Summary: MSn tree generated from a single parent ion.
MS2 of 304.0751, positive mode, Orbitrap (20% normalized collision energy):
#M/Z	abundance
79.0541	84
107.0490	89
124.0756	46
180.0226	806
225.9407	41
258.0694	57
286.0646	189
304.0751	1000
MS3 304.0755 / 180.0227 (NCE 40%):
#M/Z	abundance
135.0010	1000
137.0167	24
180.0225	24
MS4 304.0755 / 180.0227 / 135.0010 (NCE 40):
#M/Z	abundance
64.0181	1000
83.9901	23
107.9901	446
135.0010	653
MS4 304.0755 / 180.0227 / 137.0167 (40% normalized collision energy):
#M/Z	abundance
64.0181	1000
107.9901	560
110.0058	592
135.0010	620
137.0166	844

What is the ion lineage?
C14H14N3O3S+, minus C7H8O2 gives C7H6N3OS+, minus CH3NO gives C6H3N2S+
C14H14N3O3S+, minus C7H8O2 gives C7H6N3OS+, minus CHNO gives C6H5N2S+
Question: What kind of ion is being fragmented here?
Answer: [M+H]+
Question: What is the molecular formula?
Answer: C14H13N3O3S
Question: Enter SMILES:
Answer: O=C(O)C1CC2CCC1N2C(=O)c1ncnc2ccsc12
